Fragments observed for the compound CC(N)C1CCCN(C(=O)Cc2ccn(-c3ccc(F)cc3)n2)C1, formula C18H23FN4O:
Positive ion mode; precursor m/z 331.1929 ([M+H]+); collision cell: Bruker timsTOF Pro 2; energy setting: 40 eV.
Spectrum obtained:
mz,intensity,formula
203.0622,100,C11H8FN2O+
175.0673,79,C10H8FN2+
112.1128,19,C7H14N+
148.0572,5,
205.0778,3,C11H10FN2O+
129.1393,3,C7H17N2+
Collision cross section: 171.5
